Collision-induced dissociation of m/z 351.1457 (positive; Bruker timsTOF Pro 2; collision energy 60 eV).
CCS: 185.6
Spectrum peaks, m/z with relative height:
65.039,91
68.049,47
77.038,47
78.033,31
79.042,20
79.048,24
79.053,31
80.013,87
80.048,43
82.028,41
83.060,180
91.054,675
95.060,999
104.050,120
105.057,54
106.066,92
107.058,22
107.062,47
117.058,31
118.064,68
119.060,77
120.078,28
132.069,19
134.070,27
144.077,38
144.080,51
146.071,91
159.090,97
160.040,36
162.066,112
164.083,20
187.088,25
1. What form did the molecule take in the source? [M+H-NH3]+
2. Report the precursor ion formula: C19H19N4O3+
3. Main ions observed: 162.066 C8H8N3O+; 146.071 C8H8N3+; 106.066 C7H8N+; 104.050 C7H6N+; 95.060 C5H7N2+; 91.054 C7H7+; 83.060 C4H7N2+; 80.013 C4H2NO+
4. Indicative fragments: 77.038 = phenyl
5. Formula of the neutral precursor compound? C19H21N5O3
6. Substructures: amide, benzene ring, pyrazole
7. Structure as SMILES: Cc1cccc(N(CCC(N)=O)C(=O)c2cc(Cn3cc(C)cn3)on2)c1
